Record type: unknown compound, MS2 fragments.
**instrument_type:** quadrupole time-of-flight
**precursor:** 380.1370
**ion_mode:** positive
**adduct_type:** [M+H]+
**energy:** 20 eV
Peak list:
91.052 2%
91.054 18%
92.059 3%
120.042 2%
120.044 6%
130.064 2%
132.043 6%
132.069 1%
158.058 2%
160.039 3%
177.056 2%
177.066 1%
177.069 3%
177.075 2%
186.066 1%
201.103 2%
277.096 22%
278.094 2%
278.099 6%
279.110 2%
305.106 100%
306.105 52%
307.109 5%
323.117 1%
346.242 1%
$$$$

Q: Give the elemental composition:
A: C19H17N5O4
Q: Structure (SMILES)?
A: O=C(O)CNC(=O)c1ccc(NC(=O)c2cn(Cc3ccccc3)nn2)cc1
